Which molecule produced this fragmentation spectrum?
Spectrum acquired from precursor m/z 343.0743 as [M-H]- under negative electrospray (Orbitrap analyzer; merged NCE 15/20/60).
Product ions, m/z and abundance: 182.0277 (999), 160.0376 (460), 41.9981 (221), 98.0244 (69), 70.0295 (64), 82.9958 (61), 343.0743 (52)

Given [M-H]-, one obtains M = 343.0743 + 1.0073 = 344.0816 Da.
Mass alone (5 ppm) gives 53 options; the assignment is C15H15F3N2O2S, error +2.7 ppm, RDBE 8.
Explained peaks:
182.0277 C8H8NO2S-, loss of C7H6F3N
160.0376 C7H5F3N-, loss of C8H9NO2S
98.0244 C4H4NO2-, loss of C11H10F3NS
82.9958 C4H3S-, loss of C11H11F3N2O2
70.0295 C3H4NO-, loss of C12H10F3NOS
41.9981 CNO-, loss of C14H14F3NOS; cyanate
Substructure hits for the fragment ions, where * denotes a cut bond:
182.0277 *C(=O)NCC(C)(O)c1cccs1
160.0376 *Nc1cccc(C(F)(F)F)c1
98.0244 *C(=O)NCC(*)(C)O
82.9958 *c1cccs1
We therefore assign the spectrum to CC(O)(CNC(=O)Nc1cccc(C(F)(F)F)c1)c1cccs1, a compound of formula C15H15F3N2O2S.
